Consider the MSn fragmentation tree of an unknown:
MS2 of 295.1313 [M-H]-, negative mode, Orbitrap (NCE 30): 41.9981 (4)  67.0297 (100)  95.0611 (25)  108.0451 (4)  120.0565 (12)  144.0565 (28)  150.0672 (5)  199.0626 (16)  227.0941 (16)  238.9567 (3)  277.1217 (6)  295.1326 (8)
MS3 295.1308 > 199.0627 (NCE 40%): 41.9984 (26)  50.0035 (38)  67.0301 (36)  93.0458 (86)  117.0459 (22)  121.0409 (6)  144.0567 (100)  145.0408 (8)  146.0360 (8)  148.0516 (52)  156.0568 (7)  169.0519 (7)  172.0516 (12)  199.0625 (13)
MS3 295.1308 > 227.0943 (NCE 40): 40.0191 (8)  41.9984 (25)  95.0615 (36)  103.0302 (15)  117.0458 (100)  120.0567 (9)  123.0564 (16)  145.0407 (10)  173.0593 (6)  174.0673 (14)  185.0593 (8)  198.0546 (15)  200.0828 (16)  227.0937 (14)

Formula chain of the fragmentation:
C15H15N6O- -(C5H8N2)-> C10H7N4O-
C15H15N6O- -(C3H4N2)-> C12H11N4O-
formula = C15H16N6O
smiles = CCc1cc(C(=O)NCc2cccnc2-n2ccnc2)n[nH]1
